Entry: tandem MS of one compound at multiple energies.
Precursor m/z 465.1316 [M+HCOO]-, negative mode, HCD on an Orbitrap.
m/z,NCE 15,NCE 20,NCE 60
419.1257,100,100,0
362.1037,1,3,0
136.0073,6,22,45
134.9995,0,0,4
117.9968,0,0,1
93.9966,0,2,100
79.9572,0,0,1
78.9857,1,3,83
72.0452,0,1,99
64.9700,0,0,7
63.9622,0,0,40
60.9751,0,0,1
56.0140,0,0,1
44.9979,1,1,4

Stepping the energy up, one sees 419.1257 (C18H22F3N2O4S-) lose its lead to 93.9966 (CH4NO2S-).
1. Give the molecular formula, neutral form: C18H23F3N2O4S
2. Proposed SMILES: CNC(=O)CS(=O)(=O)C1CCN(C(=O)CCc2ccc(C(F)(F)F)cc2)CC1
